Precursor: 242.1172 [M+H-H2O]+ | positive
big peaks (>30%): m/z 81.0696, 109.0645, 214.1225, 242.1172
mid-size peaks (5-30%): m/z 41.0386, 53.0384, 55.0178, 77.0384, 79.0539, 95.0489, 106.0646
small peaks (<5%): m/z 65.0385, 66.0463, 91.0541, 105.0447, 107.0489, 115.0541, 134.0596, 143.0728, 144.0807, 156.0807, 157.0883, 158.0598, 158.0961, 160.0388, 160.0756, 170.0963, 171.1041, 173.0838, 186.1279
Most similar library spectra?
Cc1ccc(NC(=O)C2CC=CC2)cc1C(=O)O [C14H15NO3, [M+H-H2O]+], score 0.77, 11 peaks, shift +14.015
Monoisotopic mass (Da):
259.1208
Formula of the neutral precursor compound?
C15H17NO3
Fragmentation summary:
214.1225 C14H16NO+, 109.0645 C7H9O+, 81.0696 C6H9+, 79.0539 C6H7+, 53.0384 C4H5+
Losses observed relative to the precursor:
CO (carbon monoxide) to 214.1225
Which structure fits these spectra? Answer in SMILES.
c1(C(=O)O)cc(NC(=O)C2C3CCCC32)ccc1C
Which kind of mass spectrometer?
Orbitrap ID-X, MSn scans merged into one pseudo-MS2
CE:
stepped or merged NCE 20/30/40/60
